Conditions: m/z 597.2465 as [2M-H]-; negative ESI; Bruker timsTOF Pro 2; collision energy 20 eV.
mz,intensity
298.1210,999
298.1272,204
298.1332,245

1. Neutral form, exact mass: 299.1270
2. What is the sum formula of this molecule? C16H17N3O3
3. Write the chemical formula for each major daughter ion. 298.1210 C16H16N3O3-
